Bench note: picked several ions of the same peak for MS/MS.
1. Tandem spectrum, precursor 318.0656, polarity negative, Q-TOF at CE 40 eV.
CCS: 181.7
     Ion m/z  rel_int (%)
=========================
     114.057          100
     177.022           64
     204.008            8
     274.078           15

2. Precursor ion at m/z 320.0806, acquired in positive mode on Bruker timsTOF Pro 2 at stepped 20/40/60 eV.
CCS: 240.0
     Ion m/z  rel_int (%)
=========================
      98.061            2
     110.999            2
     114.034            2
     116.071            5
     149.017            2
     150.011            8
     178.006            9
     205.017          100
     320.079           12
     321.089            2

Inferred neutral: 319.0729 from 318.0656 as [M-H]-; 319.0733 from 320.0806 as [M+H]+
FORMULA	C15H14ClN3O3
FRAGMENTS	from the [M+H]+ precursor, 205.017 C10H6ClN2O+; 116.071 C5H10NO2+
SMILES	O=C(O)C1CCN(C(=O)c2c[nH]nc2-c2cccc(Cl)c2)C1
